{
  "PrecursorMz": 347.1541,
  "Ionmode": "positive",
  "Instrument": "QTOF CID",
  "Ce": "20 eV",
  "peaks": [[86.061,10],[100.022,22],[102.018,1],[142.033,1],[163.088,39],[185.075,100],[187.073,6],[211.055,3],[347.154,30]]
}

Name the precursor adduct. [M+H]+
Which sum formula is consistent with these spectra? C17H22N4O2S
In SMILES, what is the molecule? Cc1ccc(CCNC(=O)N2CCOCC2c2nc(C)cs2)cn1
